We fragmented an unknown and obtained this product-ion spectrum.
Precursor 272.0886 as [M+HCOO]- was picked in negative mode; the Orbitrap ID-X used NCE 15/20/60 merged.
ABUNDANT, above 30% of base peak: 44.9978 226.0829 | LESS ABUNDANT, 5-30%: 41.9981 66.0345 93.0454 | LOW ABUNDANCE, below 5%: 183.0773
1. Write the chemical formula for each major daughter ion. 226.0829 C9H12N3O4-, 93.0454 C5H5N2-, 41.9981 CNO-
2. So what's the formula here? C9H13N3O4
3. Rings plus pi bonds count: 5
4. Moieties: alcohol, aniline nitrogen, pyrimidine
5. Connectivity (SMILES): Nc1ccn(C2CC(O)C(CO)O2)c(=O)n1
